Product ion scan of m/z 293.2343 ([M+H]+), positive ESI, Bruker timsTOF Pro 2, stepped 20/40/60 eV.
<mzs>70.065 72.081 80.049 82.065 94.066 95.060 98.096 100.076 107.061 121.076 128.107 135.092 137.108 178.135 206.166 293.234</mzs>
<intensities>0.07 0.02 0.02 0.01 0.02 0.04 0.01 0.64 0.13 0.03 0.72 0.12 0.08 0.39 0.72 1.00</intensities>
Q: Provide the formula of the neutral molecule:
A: C16H28N4O
Q: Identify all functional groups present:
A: tertiary amine; piperidine; morpholine; pyrazole
Q: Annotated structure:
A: C1COCCN1CCCN1CCC(c2ccnn2C)CC1
